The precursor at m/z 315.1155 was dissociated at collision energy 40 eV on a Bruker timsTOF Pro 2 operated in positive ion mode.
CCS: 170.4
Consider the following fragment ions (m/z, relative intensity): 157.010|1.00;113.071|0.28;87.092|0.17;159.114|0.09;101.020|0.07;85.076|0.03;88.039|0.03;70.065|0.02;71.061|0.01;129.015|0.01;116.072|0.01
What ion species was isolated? [M+H]+
What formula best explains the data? C14H16F2N2O4
Precursor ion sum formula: C14H17F2N2O4+
Proposed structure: CCOC(=O)N1CCN(C(=O)c2c(O)cc(F)cc2F)CC1
